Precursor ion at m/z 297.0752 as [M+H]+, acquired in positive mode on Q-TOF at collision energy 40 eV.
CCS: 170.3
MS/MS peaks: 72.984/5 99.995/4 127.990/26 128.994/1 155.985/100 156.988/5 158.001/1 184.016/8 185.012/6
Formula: C12H13ClN4O3
Smiles: CCOc1ncc(C(=O)NCc2noc(C)n2)cc1Cl
